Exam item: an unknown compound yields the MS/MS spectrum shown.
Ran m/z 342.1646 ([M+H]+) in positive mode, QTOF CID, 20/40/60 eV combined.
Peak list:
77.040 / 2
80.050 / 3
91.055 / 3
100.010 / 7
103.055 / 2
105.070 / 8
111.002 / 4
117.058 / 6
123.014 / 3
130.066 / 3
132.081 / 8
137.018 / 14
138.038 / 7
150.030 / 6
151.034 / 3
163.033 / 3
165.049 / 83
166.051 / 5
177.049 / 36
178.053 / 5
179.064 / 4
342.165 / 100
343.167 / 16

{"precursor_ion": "C19H24N3OS+", "fragments": "177.049 C9H9N2S+, 165.049 C8H9N2S+, 137.018 C6H5N2S+", "formula": "C19H23N3OS", "rdbe": "10", "smiles": "c1(C(CNCc2c(C3CC3)nc3sccn23)OCC)ccccc1", "name": "({6-cyclopropylimidazo[2,1-b][1,3]thiazol-5-yl}methyl)(2-ethoxy-2-phenylethyl)amine"}
